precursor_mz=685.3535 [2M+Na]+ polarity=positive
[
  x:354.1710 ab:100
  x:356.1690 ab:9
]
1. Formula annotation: C16H29NO4S
2. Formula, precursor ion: C32H58N2NaO8S2+
3. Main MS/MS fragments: 354.1710 C16H29NNaO4S+
4. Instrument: Bruker timsTOF Pro 2
5. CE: 20/40/60 eV combined
6. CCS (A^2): 269.3
